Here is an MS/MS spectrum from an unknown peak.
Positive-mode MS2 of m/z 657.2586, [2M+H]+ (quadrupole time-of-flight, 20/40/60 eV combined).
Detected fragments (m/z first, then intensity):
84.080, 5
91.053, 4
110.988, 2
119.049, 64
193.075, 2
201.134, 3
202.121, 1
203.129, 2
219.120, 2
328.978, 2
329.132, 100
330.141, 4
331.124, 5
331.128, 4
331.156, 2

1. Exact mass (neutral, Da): 328.1245
2. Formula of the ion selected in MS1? C36H41N4O4S2+
3. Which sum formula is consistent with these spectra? C18H20N2O2S
4. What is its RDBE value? 10
5. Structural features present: amide, benzene ring, piperidine, thiophene
6. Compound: N-[1-(4-methylbenzoyl)piperidin-4-yl]thiophene-3-carboxamide
7. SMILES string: Cc1ccc(C(=O)N2CCC(NC(=O)c3ccsc3)CC2)cc1
